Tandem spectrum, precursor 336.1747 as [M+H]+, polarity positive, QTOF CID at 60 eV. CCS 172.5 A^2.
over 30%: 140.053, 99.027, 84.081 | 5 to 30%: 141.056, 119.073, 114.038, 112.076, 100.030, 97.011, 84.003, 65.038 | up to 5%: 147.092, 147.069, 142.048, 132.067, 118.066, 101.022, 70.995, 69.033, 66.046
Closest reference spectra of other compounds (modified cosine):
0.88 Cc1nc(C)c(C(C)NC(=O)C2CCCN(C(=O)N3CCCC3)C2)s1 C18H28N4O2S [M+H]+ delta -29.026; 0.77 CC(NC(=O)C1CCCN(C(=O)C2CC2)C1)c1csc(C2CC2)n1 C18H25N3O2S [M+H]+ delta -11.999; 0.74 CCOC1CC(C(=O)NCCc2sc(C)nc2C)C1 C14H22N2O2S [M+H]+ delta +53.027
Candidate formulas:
C17H25N3O2S (+2.0 ppm), C16H30ClNO2S (-3.4 ppm), C13H25N3O7 (-5.4 ppm), C17H22FN3O3 (+8.7 ppm); 36 CHNOPSFCl formulas within 10 ppm
What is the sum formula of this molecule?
C17H25N3O2S
Can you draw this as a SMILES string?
Cc1nc(C)c(C(C)NC(=O)C2CCCN(C(=O)C3CC3)C2)s1
